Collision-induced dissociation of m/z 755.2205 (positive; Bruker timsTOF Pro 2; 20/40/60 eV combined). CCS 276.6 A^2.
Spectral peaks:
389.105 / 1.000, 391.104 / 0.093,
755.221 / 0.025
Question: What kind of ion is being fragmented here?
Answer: [2M+Na]+
Question: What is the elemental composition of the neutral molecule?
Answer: C19H18N4O2S
Question: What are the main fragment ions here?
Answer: 389.105 C19H18N4NaO2S+
Question: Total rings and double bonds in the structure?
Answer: 13
